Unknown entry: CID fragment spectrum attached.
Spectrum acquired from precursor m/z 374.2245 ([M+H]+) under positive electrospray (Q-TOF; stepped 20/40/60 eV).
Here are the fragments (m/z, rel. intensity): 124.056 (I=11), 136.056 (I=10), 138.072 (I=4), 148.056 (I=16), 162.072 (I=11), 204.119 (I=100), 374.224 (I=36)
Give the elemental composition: C21H28FN3O2
Propose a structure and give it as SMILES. c1ccc2c(c1F)C1(CCCC1)CN2CC(=O)N1CCCC(NC(C)=O)C1
